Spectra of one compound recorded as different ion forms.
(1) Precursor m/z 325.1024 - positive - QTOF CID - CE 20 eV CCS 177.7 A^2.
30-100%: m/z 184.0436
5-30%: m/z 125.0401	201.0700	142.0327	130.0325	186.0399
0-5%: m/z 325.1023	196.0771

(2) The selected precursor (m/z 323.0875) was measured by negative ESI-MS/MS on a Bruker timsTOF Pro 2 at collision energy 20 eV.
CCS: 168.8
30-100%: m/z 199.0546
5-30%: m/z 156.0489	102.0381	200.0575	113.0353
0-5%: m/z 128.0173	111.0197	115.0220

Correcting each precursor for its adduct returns 324.0951 from 325.1024 as [M+H]+; 324.0948 from 323.0875 as [M-H]-.
{"formula": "C15H17FN2O3S", "fragments": "from the [M+H]+ precursor, 130.0325 C5H8NOS+; 125.0401 C7H6FO+", "smiles": "C(NC(=O)CCn1c(C)c(C)sc1=O)c1ccc(O)c(F)c1"}
